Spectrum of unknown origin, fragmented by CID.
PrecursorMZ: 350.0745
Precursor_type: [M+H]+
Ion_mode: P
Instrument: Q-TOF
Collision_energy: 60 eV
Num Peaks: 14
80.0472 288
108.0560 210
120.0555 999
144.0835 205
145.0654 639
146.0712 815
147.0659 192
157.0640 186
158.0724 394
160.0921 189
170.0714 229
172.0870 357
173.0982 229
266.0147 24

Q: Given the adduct [M+H]+, what is the neutral mass? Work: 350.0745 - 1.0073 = 349.0672 Da.
Even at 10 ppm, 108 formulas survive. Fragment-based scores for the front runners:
C14H15N5O2S2 +1.5 ppm, 100%
C11H16FN5O3S2 -1.8 ppm, 95%
C10H11F3N7O2P +2.4 ppm, 95%
C12H17FN3O4PS +3.1 ppm, 100%
Fragment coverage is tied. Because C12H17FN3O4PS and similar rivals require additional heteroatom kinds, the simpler C14H15N5O2S2 is chosen (+1.5 ppm; RDBE 10).
Fragment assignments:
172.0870 C10H10N3+, loss of C4H6N2O2S2
170.0714 C10H8N3+, loss of C4H8N2O2S2
158.0724 C9H8N3+, loss of C5H8N2O2S2
146.0712 C8H8N3+, loss of C6H8N2O2S2
120.0555 C6H6N3+, loss of C8H10N2O2S2
Matched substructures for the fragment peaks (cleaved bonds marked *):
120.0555 *c1nnc2ccccn12
Solution: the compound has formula C14H15N5O2S2 and SMILES O=S(=O)(c1cscn1)N1CCCC(c2nnc3ccccn23)C1.
